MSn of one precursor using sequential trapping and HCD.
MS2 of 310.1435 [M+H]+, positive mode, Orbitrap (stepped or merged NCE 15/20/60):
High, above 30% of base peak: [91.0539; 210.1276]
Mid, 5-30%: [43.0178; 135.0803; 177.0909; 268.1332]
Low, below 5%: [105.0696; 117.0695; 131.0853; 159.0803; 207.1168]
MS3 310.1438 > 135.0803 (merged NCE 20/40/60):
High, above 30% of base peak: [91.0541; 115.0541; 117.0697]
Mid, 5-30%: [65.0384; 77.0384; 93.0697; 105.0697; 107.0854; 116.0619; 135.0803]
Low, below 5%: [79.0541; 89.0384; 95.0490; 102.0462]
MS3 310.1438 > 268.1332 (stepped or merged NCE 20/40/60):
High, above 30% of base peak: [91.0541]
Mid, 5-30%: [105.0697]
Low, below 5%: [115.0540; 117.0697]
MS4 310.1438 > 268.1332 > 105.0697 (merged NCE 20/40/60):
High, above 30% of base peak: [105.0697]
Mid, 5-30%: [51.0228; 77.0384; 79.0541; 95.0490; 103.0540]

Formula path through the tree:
C19H20NO3+ -(C10H9NO2)-> C9H11O+
C19H20NO3+ -(C2H2O)-> C17H18NO2+ -(C9H9NO2)-> C8H9+
Deduce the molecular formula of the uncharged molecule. C19H19NO3
Structure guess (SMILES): CC(=O)OC1C(=O)N(Cc2ccccc2)C1c1ccc(C)cc1
What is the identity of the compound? 1-benzyl-2-(4-methylphenyl)-4-oxo-3-azetidinyl acetate
